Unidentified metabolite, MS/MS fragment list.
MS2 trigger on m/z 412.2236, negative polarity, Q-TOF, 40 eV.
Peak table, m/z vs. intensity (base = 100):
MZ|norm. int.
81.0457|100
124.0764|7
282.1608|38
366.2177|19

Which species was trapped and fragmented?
[M+HCOO]-
Which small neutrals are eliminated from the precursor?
CH2O2 (formic acid from the adduct) to 366.2177
Formula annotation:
C22H29N3O2
Give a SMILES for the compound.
Cc1cc(C(=O)NCC2CCCC2c2ccccc2)n(C2CCOCC2)n1
